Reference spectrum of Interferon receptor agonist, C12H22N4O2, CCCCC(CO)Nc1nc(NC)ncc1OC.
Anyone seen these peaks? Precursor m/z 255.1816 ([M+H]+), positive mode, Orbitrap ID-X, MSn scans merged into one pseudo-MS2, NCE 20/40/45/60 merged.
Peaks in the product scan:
43.0291|32 56.0369|25 57.0447|49 97.0508|49
112.0505|19 112.0743|52[C4H8N4+] 140.0692|100[C5H8N4O+] 155.0926|37[C6H11N4O+]
